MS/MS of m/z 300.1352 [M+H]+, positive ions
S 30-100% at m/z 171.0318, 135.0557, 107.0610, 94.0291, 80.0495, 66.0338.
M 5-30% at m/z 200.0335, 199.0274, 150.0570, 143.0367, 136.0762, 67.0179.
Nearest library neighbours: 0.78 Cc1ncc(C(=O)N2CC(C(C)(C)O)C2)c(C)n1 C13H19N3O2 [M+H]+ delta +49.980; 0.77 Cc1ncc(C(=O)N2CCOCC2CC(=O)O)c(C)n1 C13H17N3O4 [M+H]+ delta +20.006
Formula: C16H17N3O3
Parent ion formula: C16H18N3O3+
Determine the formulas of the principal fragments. 136.0762 C8H10NO+, 135.0557 C7H7N2O+, 107.0610 C6H7N2+
In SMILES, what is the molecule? n1c(C)ncc(C(=O)N2CCOc3ccc(OC)cc32)c1C
Which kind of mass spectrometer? Bruker timsTOF Pro 2
Which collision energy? 60 eV
Collision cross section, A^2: 167.1
